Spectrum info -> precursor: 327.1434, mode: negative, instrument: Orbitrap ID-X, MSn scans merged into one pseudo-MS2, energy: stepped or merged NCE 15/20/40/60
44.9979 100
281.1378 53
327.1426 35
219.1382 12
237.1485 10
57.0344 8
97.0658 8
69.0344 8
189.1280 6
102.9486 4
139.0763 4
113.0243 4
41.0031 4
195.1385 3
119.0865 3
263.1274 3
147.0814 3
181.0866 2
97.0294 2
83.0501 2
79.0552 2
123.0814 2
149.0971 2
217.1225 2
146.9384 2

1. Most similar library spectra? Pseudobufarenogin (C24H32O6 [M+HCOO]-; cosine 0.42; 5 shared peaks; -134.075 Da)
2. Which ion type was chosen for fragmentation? [M+HCOO]-
3. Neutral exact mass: 282.1467
4. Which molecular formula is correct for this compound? C15H22O5
5. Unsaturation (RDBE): 5
6. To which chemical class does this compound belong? Prenol lipids / Terpene lactones
7. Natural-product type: Terpenoids; Sesquiterpenoids; Lactarane sesquiterpenoids
8. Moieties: lactone; alcohol
9. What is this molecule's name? Lactarorufin B
10. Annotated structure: CC1(CO)CC2C(O)C3=C(CC(C)(O)C2C1)C(=O)OC3
